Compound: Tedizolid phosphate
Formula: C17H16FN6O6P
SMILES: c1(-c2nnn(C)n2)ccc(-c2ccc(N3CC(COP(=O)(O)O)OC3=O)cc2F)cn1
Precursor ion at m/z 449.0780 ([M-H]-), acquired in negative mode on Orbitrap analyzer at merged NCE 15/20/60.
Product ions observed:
78.9586 [100] [O3P-]
377.0805 [95]
405.0866 [71] [C16H15FN6O4P-]
96.9692 [54] [H2O4P-]
137.0006 [7]
449.0762 [7] [C17H15FN6O6P-]
322.0506 [6]
95.9616 [5] [HO4P-]
241.0860 [3]
